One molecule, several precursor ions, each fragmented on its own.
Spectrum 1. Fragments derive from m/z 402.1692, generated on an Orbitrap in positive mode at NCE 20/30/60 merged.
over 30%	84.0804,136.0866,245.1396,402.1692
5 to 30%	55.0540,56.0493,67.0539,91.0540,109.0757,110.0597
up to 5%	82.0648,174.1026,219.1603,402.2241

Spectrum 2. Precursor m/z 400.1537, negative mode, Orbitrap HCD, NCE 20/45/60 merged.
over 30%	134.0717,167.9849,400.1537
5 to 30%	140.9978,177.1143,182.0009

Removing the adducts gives 401.1619 from 402.1692 as [M+H]+, 401.1610 from 400.1537 as [M-H]-.
- Molecular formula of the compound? C20H24ClN5O2
- Which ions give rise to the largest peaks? from the [M-H]- precursor, 182.0009 C8H5ClNO2-, 177.1143 C9H13N4-, 134.0717 C7H8N3-
- SMILES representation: COc1ccc(Cl)cc1NC(=O)N1CCC(N(c2ccncn2)C2CC2)CC1
- Identity: N-(5-Chloro-2-methoxyphenyl)-4-[cyclopropyl(pyrimidin-4-yl)amino]piperidine-1-carboxamide
